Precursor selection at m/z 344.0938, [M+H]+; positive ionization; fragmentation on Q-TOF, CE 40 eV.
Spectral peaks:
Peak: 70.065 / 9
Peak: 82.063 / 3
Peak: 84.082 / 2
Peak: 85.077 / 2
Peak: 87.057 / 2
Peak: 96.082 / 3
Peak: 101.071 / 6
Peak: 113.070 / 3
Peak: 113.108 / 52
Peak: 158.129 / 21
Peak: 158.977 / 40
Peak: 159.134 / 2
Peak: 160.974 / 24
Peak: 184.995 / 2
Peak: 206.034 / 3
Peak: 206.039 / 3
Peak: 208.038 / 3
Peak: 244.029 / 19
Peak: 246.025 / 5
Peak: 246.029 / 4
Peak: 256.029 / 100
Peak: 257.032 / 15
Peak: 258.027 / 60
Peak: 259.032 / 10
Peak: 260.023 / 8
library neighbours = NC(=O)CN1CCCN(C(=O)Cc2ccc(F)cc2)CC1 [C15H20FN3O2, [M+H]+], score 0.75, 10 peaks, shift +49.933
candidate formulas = C12H20Cl2FN3O3 (-0.2 ppm), C13H24Cl2NO3P (-1.6 ppm), C15H19Cl2N3O2 (+3.2 ppm), C11H17N7O2S2 (-5.8 ppm), C11H19F2N3O3S2 (+8.6 ppm); 85 CHNOPSFCl formulas within 10 ppm
formula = C15H19Cl2N3O2
groups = amide, tertiary amine, benzene ring, aryl chloride
smiles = NC(=O)CN1CCCN(C(=O)Cc2ccc(Cl)c(Cl)c2)CC1
